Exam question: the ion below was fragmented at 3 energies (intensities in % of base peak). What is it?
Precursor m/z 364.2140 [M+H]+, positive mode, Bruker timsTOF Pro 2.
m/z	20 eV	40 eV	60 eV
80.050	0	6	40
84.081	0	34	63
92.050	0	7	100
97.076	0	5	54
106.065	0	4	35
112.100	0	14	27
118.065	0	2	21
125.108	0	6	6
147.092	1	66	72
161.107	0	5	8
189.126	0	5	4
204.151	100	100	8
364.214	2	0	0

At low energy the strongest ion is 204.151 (C12H18N3+), but at high energy 92.050 (C6H6N+) outgrows it.
1. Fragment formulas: 204.151 C12H18N3+; 147.092 C9H11N2+; 118.065 C8H8N+; 112.100 C6H12N2+; 106.065 C7H8N+; 97.076 C5H9N2+; 92.050 C6H6N+; 84.081 C5H10N+
2. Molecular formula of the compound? C21H25N5O
3. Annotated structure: c1cnccc1CN1CCN(C(C)c2nc(-c3ccc(C)cc3)no2)CC1
